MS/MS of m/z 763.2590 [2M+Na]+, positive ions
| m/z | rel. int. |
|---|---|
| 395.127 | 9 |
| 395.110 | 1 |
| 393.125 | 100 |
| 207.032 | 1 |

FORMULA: C20H22N2O3S
PRECURSOR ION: C40H44N4NaO6S2+
INSTRUMENT: Bruker timsTOF Pro 2
COLLISION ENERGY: 40 eV
CCS: 248.7
